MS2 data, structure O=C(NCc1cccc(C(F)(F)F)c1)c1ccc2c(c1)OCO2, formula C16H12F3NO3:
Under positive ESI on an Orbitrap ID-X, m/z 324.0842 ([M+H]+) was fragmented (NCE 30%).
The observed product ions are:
big peaks [30-100%]:
149.0232 [C8H5O3+] / 159.0415 [C8H6F3+] / 324.0854 [C16H13F3NO3+]
mid-size peaks [5-30%]:
123.0437 [C7H7O2+] / 304.0797
small peaks [0-5%]:
95.0484 [C6H7O+] / 148.0393 [C8H6NO2+] / 261.0732
